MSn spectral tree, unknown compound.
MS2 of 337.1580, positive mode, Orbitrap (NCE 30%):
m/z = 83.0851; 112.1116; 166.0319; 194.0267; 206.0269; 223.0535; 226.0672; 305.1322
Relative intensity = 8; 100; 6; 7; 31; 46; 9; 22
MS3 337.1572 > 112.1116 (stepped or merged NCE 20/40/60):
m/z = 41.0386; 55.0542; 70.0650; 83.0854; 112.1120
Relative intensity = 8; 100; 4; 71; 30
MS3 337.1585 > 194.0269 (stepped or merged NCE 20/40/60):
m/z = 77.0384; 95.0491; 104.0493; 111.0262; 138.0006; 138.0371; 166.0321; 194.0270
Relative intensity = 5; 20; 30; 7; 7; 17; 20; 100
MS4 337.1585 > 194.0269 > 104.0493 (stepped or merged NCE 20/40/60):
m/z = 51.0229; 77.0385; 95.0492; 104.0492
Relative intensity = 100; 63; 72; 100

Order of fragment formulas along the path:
C17H25N2O3S+ -(C10H11NO3S)-> C7H14N+
C17H25N2O3S+ -(C8H17NO)-> C9H8NO2S+
{"adduct": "[M+H]+", "formula": "C17H24N2O3S", "smiles": "COC(=O)c1c(NC(=O)CNC2CCCCC2)sc2c1CCC2"}
